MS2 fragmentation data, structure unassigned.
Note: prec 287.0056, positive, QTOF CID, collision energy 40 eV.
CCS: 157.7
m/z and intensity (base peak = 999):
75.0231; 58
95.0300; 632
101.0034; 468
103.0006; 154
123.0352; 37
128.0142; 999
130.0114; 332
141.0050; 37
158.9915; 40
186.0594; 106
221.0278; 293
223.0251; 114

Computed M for [M+H]+: 287.0056 - 1.0073 = 285.9983
With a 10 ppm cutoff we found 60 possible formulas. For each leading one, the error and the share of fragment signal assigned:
C6H5F3N4O4S -0.1 ppm, 97%
C11H8ClFN2O2S +1.5 ppm, 100%
C7H9F2N2O4PS -1.9 ppm, 100%
C8H9ClF2N2O3S -2.5 ppm, 100%
C7H9F2N2O4PS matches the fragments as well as C11H8ClFN2O2S; still, the formula is C11H8ClFN2O2S (+1.5 ppm, RDBE 8).
Fragment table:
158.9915 C6H4FO2S+, loss of C5H5ClN2
95.0300 C6H4F+, loss of C5H5ClN2O2S
75.0231 C6H3+, loss of C5H6ClFN2O2S
Matched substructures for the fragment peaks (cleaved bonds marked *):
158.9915 *S(=O)(=O)c1ccc(F)cc1
95.0300 *c1ccc(F)cc1
75.0231 *c1ccc(*)cc1
So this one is N-(5-chloropyridin-2-yl)-4-fluorobenzene-1-sulfonamide, C11H8ClFN2O2S, with SMILES O=S(=O)(Nc1ccc(Cl)cn1)c1ccc(F)cc1.
